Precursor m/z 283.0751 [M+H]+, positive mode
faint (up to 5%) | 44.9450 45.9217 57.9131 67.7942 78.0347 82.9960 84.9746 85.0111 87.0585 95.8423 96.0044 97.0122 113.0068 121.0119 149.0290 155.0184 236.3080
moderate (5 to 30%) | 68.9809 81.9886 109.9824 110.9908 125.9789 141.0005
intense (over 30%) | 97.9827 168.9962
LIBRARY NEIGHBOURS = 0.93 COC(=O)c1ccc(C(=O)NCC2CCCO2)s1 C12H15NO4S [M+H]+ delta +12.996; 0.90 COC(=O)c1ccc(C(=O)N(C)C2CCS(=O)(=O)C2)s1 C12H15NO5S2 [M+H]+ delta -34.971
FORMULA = C12H14N2O4S
FRAGMENTS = 168.9962 C7H5O3S+, 141.0005 C6H5O2S+, 125.9789 C5H2O2S+, 110.9908 C5H3OS+, 97.9827 C4H2OS+
SMILES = COC(=O)c1ccc(C(=O)NC2CCC(=O)NC2)s1
INSTRUMENT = Bruker timsTOF Pro 2
COLLISION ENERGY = 60 eV
CCS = 190.2
